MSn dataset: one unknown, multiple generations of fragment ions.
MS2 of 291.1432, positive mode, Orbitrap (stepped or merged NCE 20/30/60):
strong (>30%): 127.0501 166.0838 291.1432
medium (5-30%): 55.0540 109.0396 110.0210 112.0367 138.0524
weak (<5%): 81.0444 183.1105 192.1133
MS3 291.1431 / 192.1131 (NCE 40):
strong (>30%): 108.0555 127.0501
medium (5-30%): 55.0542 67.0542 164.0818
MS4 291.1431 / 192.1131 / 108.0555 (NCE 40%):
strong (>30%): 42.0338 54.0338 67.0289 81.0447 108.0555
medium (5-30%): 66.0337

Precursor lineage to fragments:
C12H18F3N4O+, minus C2H4F3N gives C10H14N3O+, minus C5H8O gives C5H6N3+
Q: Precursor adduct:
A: [M+H]+
Q: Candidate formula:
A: C12H17F3N4O
Q: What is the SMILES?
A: FC(F)(F)CN1CCC(NC(=O)c2cnc(C)[nH]2)CC1
